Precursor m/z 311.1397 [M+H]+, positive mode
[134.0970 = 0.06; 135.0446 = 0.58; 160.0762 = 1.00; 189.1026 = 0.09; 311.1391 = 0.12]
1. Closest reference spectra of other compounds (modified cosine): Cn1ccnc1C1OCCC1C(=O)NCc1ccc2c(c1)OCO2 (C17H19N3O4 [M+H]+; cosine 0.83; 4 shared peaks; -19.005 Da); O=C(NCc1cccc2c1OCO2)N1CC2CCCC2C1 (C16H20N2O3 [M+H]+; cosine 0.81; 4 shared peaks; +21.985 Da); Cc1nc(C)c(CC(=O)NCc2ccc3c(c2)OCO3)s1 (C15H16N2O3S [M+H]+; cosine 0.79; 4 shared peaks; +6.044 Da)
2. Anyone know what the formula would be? C18H18N2O3
3. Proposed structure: C(NC(=O)N1CCc2ccccc2C1)c1ccc2c(c1)OCO2
4. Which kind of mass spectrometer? Bruker timsTOF Pro 2
5. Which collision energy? 20 eV
6. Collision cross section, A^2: 175.4
